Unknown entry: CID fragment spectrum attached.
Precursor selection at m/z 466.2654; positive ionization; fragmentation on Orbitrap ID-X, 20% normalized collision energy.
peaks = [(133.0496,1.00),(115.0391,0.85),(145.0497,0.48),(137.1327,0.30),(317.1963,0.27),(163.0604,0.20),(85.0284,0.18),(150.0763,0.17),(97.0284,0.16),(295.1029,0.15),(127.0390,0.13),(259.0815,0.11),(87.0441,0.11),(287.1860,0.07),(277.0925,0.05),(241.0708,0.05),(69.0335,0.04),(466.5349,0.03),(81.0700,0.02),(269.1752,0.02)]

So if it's [M+NH4]+, the molecule itself is 466.2654 - 18.0338 = 448.2316 Da.
5 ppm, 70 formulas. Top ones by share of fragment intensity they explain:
C16H33N8O5P +0.9 ppm, 99%
C21H36O10 +1.6 ppm, 96%
C15H29FN10O5 +2.1 ppm, 96%
Coverage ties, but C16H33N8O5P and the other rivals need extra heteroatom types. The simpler C21H36O10 is right (+1.6 ppm; RDBE 4).
Can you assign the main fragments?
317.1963 C16H29O6+, loss of C5H11NO4
145.0497 C6H9O4+, loss of C15H31NO6
137.1327 C10H17+, loss of C11H23NO10
133.0496 C5H9O4+, loss of C16H31NO6
115.0391 C5H7O3+, loss of C16H33NO7
Bond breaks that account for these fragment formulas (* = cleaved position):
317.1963 *OCC1OC(OCC2CCC3CC2C3(C)C)C(O)C(O)C1O
137.1327 *CC1CCC2CC1C2(C)C
133.0496 *C1OCC(O)(CO)C1O
Taken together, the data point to CC1(C)C2CCC(COC3OC(COC4OCC(O)(CO)C4O)C(O)C(O)C3O)C1C2 (C21H36O10).
